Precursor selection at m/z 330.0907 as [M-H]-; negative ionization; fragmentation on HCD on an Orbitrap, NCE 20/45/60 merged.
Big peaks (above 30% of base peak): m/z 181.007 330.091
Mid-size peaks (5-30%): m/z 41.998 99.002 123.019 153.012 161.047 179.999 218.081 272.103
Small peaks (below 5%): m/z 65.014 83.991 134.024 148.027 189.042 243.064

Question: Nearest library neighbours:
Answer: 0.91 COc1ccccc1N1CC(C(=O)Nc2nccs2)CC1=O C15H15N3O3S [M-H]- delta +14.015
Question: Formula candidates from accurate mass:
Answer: C10H18N7O2PS (-0.2 ppm), C16H17N3O3S (-3.3 ppm), C10H16F3N3O6 (-3.5 ppm); 33 CHNOPSFCl formulas within 5 ppm
Question: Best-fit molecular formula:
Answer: C16H17N3O3S
Question: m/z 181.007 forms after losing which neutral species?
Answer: C9H11NO
Question: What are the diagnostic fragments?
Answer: 41.998 = cyanate
Question: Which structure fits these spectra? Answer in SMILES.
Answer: CCOc1ccc(N2CC(C(=O)Nc3nccs3)CC2=O)cc1
